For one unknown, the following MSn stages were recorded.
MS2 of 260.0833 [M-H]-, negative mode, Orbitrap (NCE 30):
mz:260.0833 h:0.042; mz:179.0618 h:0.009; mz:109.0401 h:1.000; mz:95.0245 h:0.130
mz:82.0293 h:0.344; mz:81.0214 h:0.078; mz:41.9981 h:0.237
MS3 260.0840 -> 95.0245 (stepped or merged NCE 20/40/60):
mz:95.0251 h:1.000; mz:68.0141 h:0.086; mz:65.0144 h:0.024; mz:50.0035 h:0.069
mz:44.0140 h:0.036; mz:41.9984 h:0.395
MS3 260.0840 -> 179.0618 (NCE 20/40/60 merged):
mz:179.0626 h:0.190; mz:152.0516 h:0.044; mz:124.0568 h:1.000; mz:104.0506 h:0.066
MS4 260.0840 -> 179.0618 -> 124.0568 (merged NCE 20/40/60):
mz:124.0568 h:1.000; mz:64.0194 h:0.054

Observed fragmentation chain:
C13H11FN3O2- -(C9H8FNO)-> C4H3N2O-
Formula	C13H12FN3O2
Smiles	Cc1cc(NC(=O)Cn2cccnc2=O)ccc1F
